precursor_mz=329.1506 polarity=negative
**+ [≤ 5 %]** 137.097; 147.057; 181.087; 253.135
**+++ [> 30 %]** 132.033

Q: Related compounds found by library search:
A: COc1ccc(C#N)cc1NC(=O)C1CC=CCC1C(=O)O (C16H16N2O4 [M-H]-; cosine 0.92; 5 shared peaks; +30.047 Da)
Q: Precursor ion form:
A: [M-H]-
Q: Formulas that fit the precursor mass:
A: C18H22N2O4 (-0.2 ppm), C12H23N6O3P (+2.9 ppm), C13H28FO6P (-8.7 ppm); 49 CHNOPSFCl formulas within 10 ppm
Q: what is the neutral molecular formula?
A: C18H22N2O4
Q: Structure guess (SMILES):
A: COc1ccc(C#N)cc1NC(=O)CC1(C(=O)O)CCCCCC1
Q: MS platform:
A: Bruker timsTOF Pro 2
Q: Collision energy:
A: 40 eV
Q: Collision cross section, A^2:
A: 179.5
